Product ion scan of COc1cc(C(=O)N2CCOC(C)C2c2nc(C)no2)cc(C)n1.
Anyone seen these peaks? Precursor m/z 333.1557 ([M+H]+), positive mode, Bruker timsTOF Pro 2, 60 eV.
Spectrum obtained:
<mz>191.1189 175.0876 165.1032 161.0720 150.0513 149.0717 136.0399 133.0408 123.0685 122.0607 108.0450 105.0450 94.0659 92.0497 91.0421 90.0345 83.0248 81.0342 80.0502</mz>
<int>5 5 3 3 7 7 3 4 100 13 17 7 5 6 17 9 5 7 4</int>
<label>"C11H15N2O+" "C10H11N2O+" "C9H13N2O+" "C9H9N2O+" "" "C8H9N2O+" "C7H6NO2+" "C7H5N2O+" "" "C7H8NO+" "C6H6NO+" "C6H5N2+" "C6H8N+" "C6H6N+" "C6H5N+" "C6H4N+" "C3H3N2O+" "C5H5O+" "C5H6N+"</label>
